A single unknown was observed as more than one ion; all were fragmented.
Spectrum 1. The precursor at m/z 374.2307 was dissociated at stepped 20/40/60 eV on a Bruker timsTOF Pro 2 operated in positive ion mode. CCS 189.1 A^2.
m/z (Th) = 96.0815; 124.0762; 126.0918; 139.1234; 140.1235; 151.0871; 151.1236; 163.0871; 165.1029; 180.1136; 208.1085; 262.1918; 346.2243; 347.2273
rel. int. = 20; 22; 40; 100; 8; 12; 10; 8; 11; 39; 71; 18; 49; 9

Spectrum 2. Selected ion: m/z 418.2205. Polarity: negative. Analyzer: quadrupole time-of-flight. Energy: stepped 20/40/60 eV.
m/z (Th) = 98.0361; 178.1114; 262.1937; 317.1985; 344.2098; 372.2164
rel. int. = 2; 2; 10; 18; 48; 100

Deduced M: 373.2234 from 374.2307 as [M+H]+, 373.2223 from 418.2205 as [M+HCOO]-.
FORMULA	C18H27N7O2
FRAGMENTS	from the [M+H]+ precursor, 208.1085 C10H14N3O2+; 180.1136 C9H14N3O+; 139.1234 C8H15N2+; 126.0918 C7H12NO+; 124.0762 C7H10NO+
SMILES	O=C(Cn1cnnn1)N1CCCC(Cc2nc(C3CCCCCC3)no2)C1
NAME	1-{3-[(3-cycloheptyl-1,2,4-oxadiazol-5-yl)methyl]piperidin-1-yl}-2-(1H-1,2,3,4-tetrazol-1-yl)ethan-1-one
